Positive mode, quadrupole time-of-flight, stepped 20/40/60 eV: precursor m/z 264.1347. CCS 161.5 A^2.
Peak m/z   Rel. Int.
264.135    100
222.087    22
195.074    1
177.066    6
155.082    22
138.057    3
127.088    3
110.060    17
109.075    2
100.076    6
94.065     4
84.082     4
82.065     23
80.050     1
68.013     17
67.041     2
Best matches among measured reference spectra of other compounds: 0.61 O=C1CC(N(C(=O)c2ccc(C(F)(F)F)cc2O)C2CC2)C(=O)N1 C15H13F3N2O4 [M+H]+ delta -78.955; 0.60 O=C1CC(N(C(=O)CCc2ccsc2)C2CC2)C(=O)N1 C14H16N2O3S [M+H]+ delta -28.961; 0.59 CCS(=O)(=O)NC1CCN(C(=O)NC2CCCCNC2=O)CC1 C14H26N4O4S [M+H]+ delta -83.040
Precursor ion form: [M+H-CH3OH]+
Molecular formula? C14H21N3O4
Interpreted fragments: 222.087 C10H12N3O3+; 155.082 C7H11N2O2+; 82.065 C5H8N+
Loss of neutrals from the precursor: C3H6 (propene) to 222.087
Suggested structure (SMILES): COCC1(C(N)=O)CCCN1C(=O)c1cc(C(C)C)no1
